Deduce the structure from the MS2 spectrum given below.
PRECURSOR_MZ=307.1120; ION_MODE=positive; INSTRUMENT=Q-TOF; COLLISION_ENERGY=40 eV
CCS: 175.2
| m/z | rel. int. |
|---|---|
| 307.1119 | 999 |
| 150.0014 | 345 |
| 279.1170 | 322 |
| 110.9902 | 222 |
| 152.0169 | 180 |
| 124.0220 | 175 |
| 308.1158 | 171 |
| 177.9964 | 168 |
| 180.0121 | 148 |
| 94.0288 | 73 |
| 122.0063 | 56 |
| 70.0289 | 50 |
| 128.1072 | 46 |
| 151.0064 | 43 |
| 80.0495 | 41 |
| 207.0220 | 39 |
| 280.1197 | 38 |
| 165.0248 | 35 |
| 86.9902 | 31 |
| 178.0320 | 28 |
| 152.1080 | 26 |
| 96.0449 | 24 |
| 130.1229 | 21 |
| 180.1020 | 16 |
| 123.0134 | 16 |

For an [M+H]+ ion, the uncharged species has mass 307.1120 - 1.0073 = 306.1047 Da.
There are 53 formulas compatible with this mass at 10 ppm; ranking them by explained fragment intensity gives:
C15H18N2O3S +3.0 ppm, 84%
C10H19ClN6OS +5.8 ppm, 71%
C8H18N8OS2 +0.7 ppm, 69%
Assigned: C15H18N2O3S; ppm error +3.0; rings + double bonds 8.
Can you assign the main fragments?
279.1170 C14H19N2O2S+, loss of carbon monoxide (CO)
180.0121 C8H6NO2S+, loss of C7H13NO
177.9964 C8H4NO2S+, loss of C7H15NO
152.0169 C7H6NOS+, loss of C8H13NO2
150.0014 C7H4NOS+, loss of C8H15NO2
124.0220 C6H6NS+, loss of C9H13NO3
122.0063 C6H4NS+, loss of C9H15NO3
94.0288 C5H4NO+, loss of C10H15NO2S
70.0289 C3H4NO+, loss of C12H15NO2S
Give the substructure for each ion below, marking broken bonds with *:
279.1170 *CN(CC(*)CCC)C(=O)c1cnc(-c2ccco2)s1
180.0121 *C(=O)c1cnc(-c2ccco2)s1
177.9964 *C(=O)c1cnc(-c2ccco2)s1
152.0169 *c1cnc(-c2ccco2)s1
These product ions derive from CCCC1CN(C(=O)c2cnc(-c3ccco3)s2)CCO1, molecular formula C15H18N2O3S.
